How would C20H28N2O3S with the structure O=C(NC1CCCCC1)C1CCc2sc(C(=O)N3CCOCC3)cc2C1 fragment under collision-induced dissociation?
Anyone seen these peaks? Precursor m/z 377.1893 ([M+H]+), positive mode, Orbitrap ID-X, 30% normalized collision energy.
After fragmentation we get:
masses = [377.190, 295.112, 290.122, 250.090, 208.043, 177.037, 114.055, 100.112];
heights = [91, 65, 100, 56, 24, 15, 72, 50];
assignment = ["C20H29N2O3S+", "C14H19N2O3S+", "C16H20NO2S+", "C13H16NO2S+", "C10H10NO2S+", "C10H9OS+", "C5H8NO2+", "C6H14N+"]
